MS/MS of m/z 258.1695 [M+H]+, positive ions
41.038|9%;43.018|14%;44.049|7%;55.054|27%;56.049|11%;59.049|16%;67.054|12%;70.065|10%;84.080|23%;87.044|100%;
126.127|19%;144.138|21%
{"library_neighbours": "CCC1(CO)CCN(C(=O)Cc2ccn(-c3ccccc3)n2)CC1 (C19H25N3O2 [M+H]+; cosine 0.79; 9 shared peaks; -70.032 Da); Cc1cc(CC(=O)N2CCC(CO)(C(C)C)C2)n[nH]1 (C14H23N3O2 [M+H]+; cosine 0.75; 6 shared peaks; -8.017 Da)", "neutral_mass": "257.1627", "formula": "C13H23NO4", "smiles": "CCC1(CO)CCN(C(=O)C2COCCO2)CC1", "instrument": "Orbitrap ID-X", "collision_energy": "NCE 60%"}
